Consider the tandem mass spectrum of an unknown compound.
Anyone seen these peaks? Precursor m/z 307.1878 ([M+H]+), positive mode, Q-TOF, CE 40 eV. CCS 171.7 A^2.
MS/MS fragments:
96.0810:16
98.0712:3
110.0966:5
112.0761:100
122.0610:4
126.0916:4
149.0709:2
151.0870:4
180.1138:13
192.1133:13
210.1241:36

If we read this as [M+H]+, the neutral should be 307.1878 - 1.0073 = 306.1805 Da.
Of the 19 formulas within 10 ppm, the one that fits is C14H22N6O2 (+0.3 ppm, RDBE 7).
Annotated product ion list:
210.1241 C10H16N3O2+, loss of C4H7N3
192.1133 C10H14N3O+, loss of C4H9N3O
180.1138 C9H14N3O+, loss of C5H9N3O
151.0870 C8H11N2O+, loss of C6H12N4O
112.0761 C6H10NO+, loss of C8H13N5O
110.0966 C7H12N+, loss of C7H11N5O2
96.0810 C6H10N+, loss of C8H13N5O2
Structural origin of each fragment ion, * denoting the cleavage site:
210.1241 *CN1CCCC(O)(Cc2nc(C)no2)C1
192.1133 *CN1CCCC(*)(Cc2nc(C)no2)C1
180.1138 *N1CCCC(*)(Cc2nc(C)no2)C1
Hence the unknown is CCn1ncnc1CN1CCCC(O)(Cc2nc(C)no2)C1, corresponding to C14H22N6O2.
